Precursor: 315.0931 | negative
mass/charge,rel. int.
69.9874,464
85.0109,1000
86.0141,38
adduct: [M-H]-
candidate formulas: C7H18ClFN8OS (+2.2 ppm), C15H16N4O2S (+3.1 ppm), C9H18F2N4O4S (-4.1 ppm), C13H18FN2O4P (+4.9 ppm), C12H17F5N2S (-9.1 ppm); 60 CHNOPSFCl formulas within 10 ppm
formula: C15H16N4O2S
smiles: CCc1nnsc1C(=O)Nc1ccc(N2CCCC2=O)cc1
instrument: Bruker timsTOF Pro 2
collision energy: 60 eV
ccs: 191.1
